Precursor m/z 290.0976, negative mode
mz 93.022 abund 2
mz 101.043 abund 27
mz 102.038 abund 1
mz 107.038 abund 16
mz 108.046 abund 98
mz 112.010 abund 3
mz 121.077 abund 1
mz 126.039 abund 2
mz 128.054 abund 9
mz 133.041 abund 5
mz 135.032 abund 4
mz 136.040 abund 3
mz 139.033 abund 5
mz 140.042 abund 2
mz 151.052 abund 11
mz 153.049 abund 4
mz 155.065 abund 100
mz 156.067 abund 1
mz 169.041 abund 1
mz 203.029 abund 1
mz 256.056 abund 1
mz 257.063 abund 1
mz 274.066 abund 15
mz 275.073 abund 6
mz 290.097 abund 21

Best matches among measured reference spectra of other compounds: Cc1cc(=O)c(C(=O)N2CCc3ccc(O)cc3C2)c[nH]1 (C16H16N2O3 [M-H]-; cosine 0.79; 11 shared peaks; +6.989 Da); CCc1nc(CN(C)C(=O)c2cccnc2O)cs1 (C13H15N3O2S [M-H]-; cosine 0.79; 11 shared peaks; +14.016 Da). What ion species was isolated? [M-H]-. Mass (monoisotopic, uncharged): 291.1041. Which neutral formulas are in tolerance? C12H11F2N7 (+1.6 ppm), C14H17N3O2S (+2.5 ppm), C16H18ClNO2 (+7.8 ppm); 35 CHNOPSFCl formulas within 10 ppm. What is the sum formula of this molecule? C14H17N3O2S. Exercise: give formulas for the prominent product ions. 274.066 C13H12N3O2S-, 155.065 C7H11N2S-, 151.052 C7H7N2O2-, 108.046 C6H6NO-, 107.038 C6H5NO-. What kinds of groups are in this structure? amide; pyridine; thiazole. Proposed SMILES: Cc1cc(=O)c(C(=O)NCc2csc(C(C)C)n2)c[nH]1. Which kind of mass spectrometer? Bruker timsTOF Pro 2. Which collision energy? 40 eV. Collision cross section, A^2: 175.9.
